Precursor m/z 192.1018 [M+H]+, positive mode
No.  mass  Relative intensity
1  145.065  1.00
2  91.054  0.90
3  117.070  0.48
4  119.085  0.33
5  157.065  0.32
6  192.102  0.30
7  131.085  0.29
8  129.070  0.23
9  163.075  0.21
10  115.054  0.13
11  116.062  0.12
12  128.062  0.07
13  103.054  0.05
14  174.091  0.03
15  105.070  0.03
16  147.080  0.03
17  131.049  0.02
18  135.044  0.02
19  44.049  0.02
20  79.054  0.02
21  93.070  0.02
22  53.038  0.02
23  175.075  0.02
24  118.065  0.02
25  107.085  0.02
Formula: C11H13NO2
Fragments: 163.075 C10H11O2+, 157.065 C11H9O+, 145.065 C10H9O+, 131.085 C10H11+, 129.070 C10H9+, 119.085 C9H11+, 117.070 C9H9+, 91.054 C7H7+
Diagnostic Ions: 91.054 = benzyl/tropylium
Smiles: c1cc(C(=O)O)cc2c1CCNCC2
Instrument: Orbitrap ID-X
Collision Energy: 45% (normalized)
